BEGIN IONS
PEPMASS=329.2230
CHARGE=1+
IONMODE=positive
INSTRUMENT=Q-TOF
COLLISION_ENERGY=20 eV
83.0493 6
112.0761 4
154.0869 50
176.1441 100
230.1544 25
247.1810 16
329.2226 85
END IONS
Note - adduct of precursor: [M+H]+
Calc. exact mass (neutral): 328.2151
Which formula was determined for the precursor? C20H29N2O2+
Peak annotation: 247.1810 C15H23N2O+, 230.1544 C15H20NO+, 176.1441 C12H18N+, 154.0869 C8H12NO2+, 83.0493 C5H7O+
Fragment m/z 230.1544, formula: C15H20NO+
Neutral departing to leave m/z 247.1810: C5H6O
What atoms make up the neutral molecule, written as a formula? C20H28N2O2
Number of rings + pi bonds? 8
Groups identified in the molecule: amide, benzene ring
What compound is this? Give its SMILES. C1CCC(c2ccccc2)CCN1C(=O)CCNC(=O)C1CC1C
